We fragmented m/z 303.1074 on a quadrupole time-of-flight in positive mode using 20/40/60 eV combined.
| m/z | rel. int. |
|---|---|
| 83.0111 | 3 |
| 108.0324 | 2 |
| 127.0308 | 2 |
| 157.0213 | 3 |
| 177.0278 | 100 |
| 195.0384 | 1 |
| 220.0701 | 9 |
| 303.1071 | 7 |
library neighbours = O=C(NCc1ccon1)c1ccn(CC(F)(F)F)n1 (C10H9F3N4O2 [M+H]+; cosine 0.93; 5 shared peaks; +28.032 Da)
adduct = [M+H]+
candidate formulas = C10H18F3N2O3P (-2.0 ppm), C7H19FN6O2S2 (+2.1 ppm), C12H13F3N4O2 (+3.5 ppm), C10H18N6OS2 (+5.9 ppm), C9H14N6O6 (+8.7 ppm); 48 CHNOPSFCl formulas within 10 ppm
formula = C12H13F3N4O2
fragments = 220.0701 C8H9F3N3O+; 177.0278 C6H4F3N2O+
rdbe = 7
groups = amide, pyrazole, trifluoromethyl
smiles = Cc1cc(CN(C)C(=O)c2ccn(CC(F)(F)F)n2)no1
